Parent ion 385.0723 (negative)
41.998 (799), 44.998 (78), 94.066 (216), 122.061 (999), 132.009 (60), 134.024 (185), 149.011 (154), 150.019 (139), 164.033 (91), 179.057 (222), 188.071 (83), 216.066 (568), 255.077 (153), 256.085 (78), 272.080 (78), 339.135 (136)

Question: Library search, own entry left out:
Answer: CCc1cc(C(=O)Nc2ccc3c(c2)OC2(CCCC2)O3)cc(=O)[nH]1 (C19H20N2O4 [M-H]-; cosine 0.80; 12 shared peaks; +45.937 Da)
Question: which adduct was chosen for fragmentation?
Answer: [M-H]-
Question: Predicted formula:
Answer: C16H14N6O4S
Question: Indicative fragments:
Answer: 41.998 = cyanate
Question: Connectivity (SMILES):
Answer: Cn1ccnc1C1(CNC(=O)c2cc3cc[nH]c(=O)c3s2)NC(=O)NC1=O
Question: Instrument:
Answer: Orbitrap ID-X
Question: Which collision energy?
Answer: NCE 60
